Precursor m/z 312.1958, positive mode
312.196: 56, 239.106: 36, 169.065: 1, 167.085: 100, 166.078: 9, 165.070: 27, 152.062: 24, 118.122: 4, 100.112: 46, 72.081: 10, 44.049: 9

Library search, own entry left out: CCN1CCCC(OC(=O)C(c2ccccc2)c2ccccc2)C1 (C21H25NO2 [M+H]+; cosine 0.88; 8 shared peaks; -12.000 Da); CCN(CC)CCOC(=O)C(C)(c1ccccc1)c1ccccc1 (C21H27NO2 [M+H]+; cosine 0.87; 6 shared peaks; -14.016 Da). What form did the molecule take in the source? [M+H]+. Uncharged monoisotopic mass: 311.1885. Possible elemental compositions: C20H25NO2 (0.0 ppm), C14H31Cl2N3 (-3.1 ppm), C15H25F4NO (+4.2 ppm); 12 CHNOPSFCl formulas within 5 ppm. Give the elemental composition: C20H25NO2. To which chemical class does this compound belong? Diphenylmethanes. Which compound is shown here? adiphenine. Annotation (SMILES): C(C(=O)OCCN(CC)CC)(c1ccccc1)c1ccccc1. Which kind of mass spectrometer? Orbitrap ID-X. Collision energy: NCE 20/30/60 merged.
